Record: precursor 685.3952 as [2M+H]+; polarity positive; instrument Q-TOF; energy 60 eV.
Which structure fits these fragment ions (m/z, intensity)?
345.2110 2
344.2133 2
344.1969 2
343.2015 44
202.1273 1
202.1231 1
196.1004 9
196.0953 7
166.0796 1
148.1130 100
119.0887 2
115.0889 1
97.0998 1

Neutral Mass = 342.1943
Precursor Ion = C40H53N4O6+
Fragments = 343.2015 C20H27N2O3+, 196.1004 C13H12N2+, 196.0953 C10H14NO3+, 148.1130 C10H14N+
Formula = C20H26N2O3
Rdbe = 9
Groups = amide; lactam; benzene ring
Name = 4-{6-oxa-2-azaspiro[3.4]octane-2-carbonyl}-1-(2,4,6-trimethylphenyl)pyrrolidin-2-one
Smiles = Cc1cc(C)c(N2CC(C(=O)N3CC4(CCOC4)C3)CC2=O)c(C)c1
